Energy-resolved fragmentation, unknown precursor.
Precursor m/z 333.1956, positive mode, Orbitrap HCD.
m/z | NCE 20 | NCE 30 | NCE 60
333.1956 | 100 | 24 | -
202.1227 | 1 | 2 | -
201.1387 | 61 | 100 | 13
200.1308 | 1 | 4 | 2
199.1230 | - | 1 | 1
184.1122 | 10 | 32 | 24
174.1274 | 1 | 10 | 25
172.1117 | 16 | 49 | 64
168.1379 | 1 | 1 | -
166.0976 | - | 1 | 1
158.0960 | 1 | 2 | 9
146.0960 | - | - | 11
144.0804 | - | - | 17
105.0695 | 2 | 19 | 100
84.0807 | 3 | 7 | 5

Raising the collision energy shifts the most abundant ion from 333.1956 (C22H25N2O+) to 105.0695 (C8H9+).
adduct	[M+H]+
formula	C22H24N2O
smiles	CCn1cc2c3c(cccc31)CN(C(=O)Cc1ccccc1C)CC2
name	1-(1-ETHYL-1,3,4,6-TETRAHYDRO-5H-AZEPINO[5,4,3-CD]INDOL-5-YL)-2-(2-METHYLPHENYL)-1-ETHANONE
